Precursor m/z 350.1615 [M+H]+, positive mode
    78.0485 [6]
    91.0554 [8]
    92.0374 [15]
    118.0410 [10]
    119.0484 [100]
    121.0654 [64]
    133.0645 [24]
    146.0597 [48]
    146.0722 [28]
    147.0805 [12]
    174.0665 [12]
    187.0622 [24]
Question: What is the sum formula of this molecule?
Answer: C19H19N5O2
Question: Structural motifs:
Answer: amide; methoxy; benzene ring; pyridine
Question: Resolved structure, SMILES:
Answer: COc1ccc(CN(C(=O)c2ccc(-n3cncn3)nc2)C2CC2)cc1
Question: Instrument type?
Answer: Bruker timsTOF Pro 2
Question: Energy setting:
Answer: 60 eV
Question: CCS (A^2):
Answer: 196.2
